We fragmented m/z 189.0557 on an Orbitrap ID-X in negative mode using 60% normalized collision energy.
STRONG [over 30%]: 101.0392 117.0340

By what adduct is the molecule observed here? [M-H]-
Best-fit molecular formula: C11H10O3
Molecular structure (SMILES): CCc1c(C(=O)O)oc2ccccc12
